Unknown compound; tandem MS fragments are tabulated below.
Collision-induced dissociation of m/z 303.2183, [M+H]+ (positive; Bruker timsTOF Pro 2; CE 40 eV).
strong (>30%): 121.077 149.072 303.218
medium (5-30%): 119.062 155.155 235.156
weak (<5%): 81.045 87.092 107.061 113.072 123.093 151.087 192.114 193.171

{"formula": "C17H26N4O", "smiles": "O=C(C1CCCc2nccn21)N1CCN(C2CCCC2)CC1"}
